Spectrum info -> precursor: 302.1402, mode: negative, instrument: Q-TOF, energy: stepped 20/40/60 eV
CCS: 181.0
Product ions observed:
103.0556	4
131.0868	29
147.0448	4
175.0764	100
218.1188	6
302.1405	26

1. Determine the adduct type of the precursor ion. [M-H]-
2. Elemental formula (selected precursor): C17H20NO4-
3. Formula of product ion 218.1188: C13H16NO2-
4. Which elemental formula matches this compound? C17H21NO4
5. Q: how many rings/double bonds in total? 8
6. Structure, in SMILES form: O=C(O)CC1CN(C(=O)c2ccc(C3CCC3)cc2)CCO1
7. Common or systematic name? 2-[4-(4-cyclobutylbenzoyl)morpholin-2-yl]acetic acid
